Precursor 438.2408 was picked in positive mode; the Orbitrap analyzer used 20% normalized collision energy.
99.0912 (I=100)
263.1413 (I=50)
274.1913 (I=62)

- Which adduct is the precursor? [M+H]+
- Candidate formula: C23H28FN7O
- Structure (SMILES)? CC(C)(C)c1ccc(NC(=O)N2CCN(Cc3nnnn3-c3ccc(F)cc3)CC2)cc1
